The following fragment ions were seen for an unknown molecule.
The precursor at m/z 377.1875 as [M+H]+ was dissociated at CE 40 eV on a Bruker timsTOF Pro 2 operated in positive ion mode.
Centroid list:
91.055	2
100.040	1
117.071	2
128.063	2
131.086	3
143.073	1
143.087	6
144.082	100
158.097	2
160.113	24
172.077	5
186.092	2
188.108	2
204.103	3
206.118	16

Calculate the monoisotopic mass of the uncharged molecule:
376.1787
Propose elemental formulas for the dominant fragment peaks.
206.118 C12H16NO2+; 172.077 C11H10NO+; 160.113 C11H14N+; 144.082 C10H10N+; 143.087 C11H11+
What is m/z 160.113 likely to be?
C11H14N+
Which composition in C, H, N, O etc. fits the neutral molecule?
C23H24N2O3
Hydrogen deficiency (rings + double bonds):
13
Which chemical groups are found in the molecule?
carboxylic acid, amide, benzene ring, indole, piperidine
Translate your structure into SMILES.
Cc1cccc2[nH]cc(CC(=O)N3CCC(C(=O)O)(c4ccccc4)CC3)c12
